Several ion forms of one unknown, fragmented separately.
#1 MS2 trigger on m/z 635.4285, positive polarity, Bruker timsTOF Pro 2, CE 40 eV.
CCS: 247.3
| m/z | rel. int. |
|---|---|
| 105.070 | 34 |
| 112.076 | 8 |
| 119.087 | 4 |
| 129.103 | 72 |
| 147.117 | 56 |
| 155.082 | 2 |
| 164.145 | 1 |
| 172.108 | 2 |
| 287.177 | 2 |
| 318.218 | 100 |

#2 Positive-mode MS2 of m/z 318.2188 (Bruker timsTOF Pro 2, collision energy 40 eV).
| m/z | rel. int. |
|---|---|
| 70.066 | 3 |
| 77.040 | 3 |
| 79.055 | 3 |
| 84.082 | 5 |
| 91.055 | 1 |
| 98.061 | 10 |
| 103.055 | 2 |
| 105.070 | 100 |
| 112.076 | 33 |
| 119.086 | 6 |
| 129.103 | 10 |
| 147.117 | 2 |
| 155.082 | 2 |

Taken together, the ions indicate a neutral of 317.2106 from 635.4285 as [2M+H]+; 317.2115 from 318.2188 as [M+H]+.
- Predicted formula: C18H27N3O2
- Peak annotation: from the [2M+H]+ precursor, 318.218 C18H28N3O2+, 147.117 C11H15+, 129.103 C6H13N2O+, 112.076 C6H10NO+, 105.070 C8H9+
- Which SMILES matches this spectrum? CC(C)Cc1ccccc1CNC(=O)NC1CCC(=O)N(C)C1
